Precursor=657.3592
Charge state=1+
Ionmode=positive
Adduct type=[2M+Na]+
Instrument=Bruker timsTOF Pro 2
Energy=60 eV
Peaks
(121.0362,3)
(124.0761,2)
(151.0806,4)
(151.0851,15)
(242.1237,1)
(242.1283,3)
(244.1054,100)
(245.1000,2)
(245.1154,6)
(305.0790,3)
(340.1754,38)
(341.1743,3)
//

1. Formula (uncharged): C16H23N5O2
2. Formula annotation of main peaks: 340.1754 C16H23N5NaO2+
3. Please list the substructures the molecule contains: amide, pyrrolidine, pyrazole
4. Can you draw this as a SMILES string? CCc1nc(C2CCCN2C(=O)CCn2nc(C)cc2C)no1
